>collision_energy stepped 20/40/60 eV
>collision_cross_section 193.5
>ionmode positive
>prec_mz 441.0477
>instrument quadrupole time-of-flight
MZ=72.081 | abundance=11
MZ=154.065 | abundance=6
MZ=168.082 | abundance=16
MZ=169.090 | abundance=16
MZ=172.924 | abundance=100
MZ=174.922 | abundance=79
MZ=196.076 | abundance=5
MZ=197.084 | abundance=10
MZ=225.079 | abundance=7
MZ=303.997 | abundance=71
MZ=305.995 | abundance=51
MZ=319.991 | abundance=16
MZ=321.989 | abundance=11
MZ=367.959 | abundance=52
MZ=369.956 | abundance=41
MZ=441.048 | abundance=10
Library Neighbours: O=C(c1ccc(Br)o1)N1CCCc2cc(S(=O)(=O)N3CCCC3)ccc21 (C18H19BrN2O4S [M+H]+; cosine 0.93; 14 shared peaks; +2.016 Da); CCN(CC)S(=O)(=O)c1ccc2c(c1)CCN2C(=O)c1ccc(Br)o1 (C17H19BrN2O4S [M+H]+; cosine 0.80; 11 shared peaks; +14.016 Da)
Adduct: [M+H]+
Formula: C18H21BrN2O4S
Smiles: C(C)N(CC)S(=O)(=O)c1ccc2c(c1)CCCN2C(=O)c1ccc(Br)o1
